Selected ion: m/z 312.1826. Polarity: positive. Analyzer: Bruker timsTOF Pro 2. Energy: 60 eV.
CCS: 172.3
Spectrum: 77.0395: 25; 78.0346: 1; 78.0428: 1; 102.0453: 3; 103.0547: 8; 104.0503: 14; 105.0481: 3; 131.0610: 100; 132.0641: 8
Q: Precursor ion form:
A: [M+H]+
Q: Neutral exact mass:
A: 311.1746
Q: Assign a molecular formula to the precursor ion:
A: C17H22N5O+
Q: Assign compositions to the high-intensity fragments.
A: 131.0610 C8H7N2+, 104.0503 C7H6N+, 77.0395 C6H5+
Q: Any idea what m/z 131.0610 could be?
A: C8H7N2+
Q: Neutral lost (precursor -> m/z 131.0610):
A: C9H15N3O
Q: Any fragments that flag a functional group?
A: 77.0395 = phenyl
Q: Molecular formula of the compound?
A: C17H21N5O
Q: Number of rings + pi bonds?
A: 10
Q: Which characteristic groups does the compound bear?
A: alcohol, secondary amine, benzene ring, pyrazole
Q: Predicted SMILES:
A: OC1CC(Cn2cccn2)CC1NCc1cccc2cn[nH]c12
